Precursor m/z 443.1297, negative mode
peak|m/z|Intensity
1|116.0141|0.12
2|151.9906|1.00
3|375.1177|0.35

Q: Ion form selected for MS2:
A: [M+Cl]-
Q: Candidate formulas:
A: C23H25N2O3P (0.0 ppm), C24H25ClN2O2 (-0.4 ppm), C19H28ClF3N2S (-2.7 ppm), C10H21F5N10S (+2.8 ppm), C22H30ClO3P (-4.4 ppm); 76 CHNOPSFCl formulas within 5 ppm
Q: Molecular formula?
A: C24H25ClN2O2
Q: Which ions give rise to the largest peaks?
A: 151.9906 C7H3ClNO-; 116.0141 C7H2NO-
Q: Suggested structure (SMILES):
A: CC(C)(Cc1ccc2ccccc2c1)NCC(O)COc1cccc(Cl)c1C#N
Q: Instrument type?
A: Orbitrap ID-X, MSn scans merged into one pseudo-MS2
Q: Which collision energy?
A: merged NCE 15/20/40/60
